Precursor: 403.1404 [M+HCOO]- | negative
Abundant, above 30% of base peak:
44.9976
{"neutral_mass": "358.1423", "formula": "C13H22N6O4S", "groups": "amide; sulfonamide; piperazine; morpholine", "smiles": "O=C(CCn1cncn1)N1CCN(S(=O)(=O)N2CCOCC2)CC1", "name": "4-({4-[3-(1H-1,2,4-triazol-1-yl)propanoyl]-1-piperazinyl}sulfonyl)morpholine", "instrument": "Orbitrap ID-X", "collision_energy": "stepped or merged NCE 15/20/60"}
